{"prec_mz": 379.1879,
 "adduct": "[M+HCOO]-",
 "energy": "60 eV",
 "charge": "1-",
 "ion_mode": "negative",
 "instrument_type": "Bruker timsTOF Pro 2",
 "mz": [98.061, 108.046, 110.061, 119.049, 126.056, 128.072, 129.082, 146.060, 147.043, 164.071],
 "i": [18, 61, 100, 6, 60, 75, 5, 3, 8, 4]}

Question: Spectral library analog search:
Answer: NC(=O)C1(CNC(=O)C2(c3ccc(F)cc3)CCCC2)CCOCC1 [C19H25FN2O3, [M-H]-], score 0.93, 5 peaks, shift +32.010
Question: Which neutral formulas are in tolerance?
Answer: C18H26N2O4 (+1.3 ppm), C16H31O5P (-3.6 ppm), C13H27ClN6O2 (+3.9 ppm), C17H31ClO4 (-4.2 ppm), C15H30N2O4S (-8.8 ppm); 28 CHNOPSFCl formulas within 10 ppm
Question: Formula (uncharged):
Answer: C18H26N2O4
Question: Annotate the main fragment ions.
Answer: 164.071 C9H10NO2-, 128.072 C6H10NO2-, 126.056 C6H8NO2-, 110.061 C6H8NO-, 108.046 C6H6NO-, 98.061 C5H8NO-
Question: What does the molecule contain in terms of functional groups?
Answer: amide, benzene ring
Question: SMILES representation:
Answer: CCOc1ccccc1CCC(=O)NCC1(C(N)=O)CCOCC1
